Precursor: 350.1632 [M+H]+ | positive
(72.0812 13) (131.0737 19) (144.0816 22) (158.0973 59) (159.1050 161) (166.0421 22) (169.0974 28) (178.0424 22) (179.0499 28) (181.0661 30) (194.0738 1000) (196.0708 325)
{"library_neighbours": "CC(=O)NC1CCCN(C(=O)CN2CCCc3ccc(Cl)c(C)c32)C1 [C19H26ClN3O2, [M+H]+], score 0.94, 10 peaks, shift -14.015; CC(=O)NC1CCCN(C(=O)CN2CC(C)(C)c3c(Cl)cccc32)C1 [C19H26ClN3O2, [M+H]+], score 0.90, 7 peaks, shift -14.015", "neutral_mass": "349.1557", "candidate_formulas": "C18H24ClN3O2 (+0.6 ppm), C14H22F3N5S (+3.2 ppm), C9H25FN5O6P (+9.4 ppm); 53 CHNOPSFCl formulas within 10 ppm", "formula": "C18H24ClN3O2", "fragments": "194.0738 C11H13ClN+, 159.1050 C11H13N+, 158.0973 C11H12N+", "smiles": "Cc1c(Cl)ccc2c1N(CC(=O)NCC(=O)N1CCCC1)CCC2", "instrument": "Bruker timsTOF Pro 2", "collision_energy": "40 eV", "ccs": "188.2"}
